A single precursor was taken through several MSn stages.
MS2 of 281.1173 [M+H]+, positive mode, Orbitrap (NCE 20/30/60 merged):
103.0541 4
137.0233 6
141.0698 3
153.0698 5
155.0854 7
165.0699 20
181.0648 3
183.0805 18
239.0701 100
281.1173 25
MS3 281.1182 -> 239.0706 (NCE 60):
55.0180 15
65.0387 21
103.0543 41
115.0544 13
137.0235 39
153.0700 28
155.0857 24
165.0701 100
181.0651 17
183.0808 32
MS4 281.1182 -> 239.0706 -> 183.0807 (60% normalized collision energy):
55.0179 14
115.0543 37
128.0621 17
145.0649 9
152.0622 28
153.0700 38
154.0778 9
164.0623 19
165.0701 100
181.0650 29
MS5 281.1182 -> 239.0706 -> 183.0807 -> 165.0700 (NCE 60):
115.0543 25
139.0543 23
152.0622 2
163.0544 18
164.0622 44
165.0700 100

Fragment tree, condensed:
C18H17O3+ -(C3H6)-> C15H11O3+ -(C2O2)-> C13H11O+ -(H2O)-> C13H9+
- Identify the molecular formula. C18H16O3
- Title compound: ipriflavone
- Suggested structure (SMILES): CC(C)Oc1ccc2c(=O)c(-c3ccccc3)coc2c1
